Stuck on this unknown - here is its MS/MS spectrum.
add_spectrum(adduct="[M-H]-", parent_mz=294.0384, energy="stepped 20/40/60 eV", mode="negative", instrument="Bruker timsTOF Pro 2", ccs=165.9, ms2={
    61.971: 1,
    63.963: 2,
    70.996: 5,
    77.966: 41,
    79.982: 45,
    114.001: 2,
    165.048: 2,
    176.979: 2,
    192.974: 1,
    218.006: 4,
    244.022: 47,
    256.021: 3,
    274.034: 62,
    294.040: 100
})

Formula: C9H14FN3O3S2
Smiles: Cc1nc(N2CC(F)CC2CO)sc1S(N)(=O)=O
